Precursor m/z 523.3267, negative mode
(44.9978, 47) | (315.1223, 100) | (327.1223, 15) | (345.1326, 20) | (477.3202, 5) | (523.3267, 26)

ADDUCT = [M+HCOO]-
FORMULA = C28H46O6
CLASS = Lipids and lipid-like molecules > Steroids and steroid derivatives > Bile acids, alcohols and derivatives
GROUPS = ketone; alcohol; steroid-type tetracycle
SMILES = CC(C)C(C)CC(O)C(C)(O)C1CCC2(O)C3=CC(=O)C4CC(O)C(O)CC4(C)C3CCC12C
REPORTED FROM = Polyporus umbellatus
INSTRUMENT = Orbitrap ID-X
COLLISION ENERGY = NCE 20
